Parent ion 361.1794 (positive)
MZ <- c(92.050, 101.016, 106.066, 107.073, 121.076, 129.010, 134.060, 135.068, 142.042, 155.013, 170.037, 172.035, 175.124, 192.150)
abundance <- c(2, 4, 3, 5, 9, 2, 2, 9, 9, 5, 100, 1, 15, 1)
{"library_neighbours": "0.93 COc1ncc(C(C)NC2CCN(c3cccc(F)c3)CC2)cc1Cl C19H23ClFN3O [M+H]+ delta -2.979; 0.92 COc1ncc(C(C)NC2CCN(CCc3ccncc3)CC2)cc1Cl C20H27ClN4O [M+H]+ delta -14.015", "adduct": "[M+H]+", "neutral_mass": "360.1717", "candidate_formulas": "C19H25ClN4O (+1.2 ppm), C13H29FN2O6S (-2.5 ppm), C12H19F3N10 (-6.9 ppm), C14H27F3N2O3S (+7.4 ppm); 68 CHNOPSFCl formulas within 10 ppm", "formula": "C19H25ClN4O", "precursor_ion": "C19H26ClN4O+", "smiles": "COc1ncc(C(C)NC2CCN(Cc3ccccn3)CC2)cc1Cl", "instrument": "Bruker timsTOF Pro 2", "collision_energy": "40 eV", "ccs": "190.6"}
